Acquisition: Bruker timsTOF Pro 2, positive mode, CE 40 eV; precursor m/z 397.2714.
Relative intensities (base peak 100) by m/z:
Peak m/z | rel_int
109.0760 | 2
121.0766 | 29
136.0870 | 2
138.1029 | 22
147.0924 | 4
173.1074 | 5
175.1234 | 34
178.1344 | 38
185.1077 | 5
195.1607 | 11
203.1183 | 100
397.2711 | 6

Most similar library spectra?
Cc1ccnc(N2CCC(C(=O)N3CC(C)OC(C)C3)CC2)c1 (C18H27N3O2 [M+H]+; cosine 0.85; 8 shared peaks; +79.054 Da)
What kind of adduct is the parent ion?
[M+H]+
Which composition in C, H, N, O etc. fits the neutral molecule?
C22H32N6O
Assign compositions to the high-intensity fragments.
203.1183 C12H15N2O+; 178.1344 C10H16N3+; 175.1234 C11H15N2+
Any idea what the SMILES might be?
CCC(NC(=O)C1CCN(c2ccc(C)cn2)CC1)c1nnc2n1CCCCC2
